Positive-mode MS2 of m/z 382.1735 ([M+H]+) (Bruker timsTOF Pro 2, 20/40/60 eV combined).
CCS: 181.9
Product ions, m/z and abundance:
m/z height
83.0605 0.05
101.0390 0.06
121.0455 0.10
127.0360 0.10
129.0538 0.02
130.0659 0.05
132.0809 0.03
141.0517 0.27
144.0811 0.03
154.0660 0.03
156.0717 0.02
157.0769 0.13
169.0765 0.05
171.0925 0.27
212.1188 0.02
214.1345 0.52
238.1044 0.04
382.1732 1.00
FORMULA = C22H21F2N3O
SMILES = O=C(CCc1cc(F)ccc1F)N1CCN(c2cncc3ccccc23)CC1
NAME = 3-(2,5-difluorophenyl)-1-[4-(isoquinolin-4-yl)piperazin-1-yl]propan-1-one
